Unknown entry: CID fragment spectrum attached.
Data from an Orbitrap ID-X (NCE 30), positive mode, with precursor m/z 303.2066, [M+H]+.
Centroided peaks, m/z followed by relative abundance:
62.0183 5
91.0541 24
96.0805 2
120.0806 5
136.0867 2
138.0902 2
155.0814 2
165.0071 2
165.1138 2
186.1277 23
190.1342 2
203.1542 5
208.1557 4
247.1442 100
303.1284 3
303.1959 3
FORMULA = C18H26N2O2
SMILES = CC(C)(C)OC(=O)N1CCCC12CN(Cc1ccccc1)C2
